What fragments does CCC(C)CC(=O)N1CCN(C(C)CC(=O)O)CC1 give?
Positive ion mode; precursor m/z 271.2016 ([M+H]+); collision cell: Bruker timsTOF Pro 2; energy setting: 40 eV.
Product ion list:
large [above 30% of base peak]: m/z 113.108
medium [5-30%]: m/z 84.081 87.092 173.130
small [below 5%]: m/z 70.065 71.086 84.068 142.124 168.138
Collision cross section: 169.4
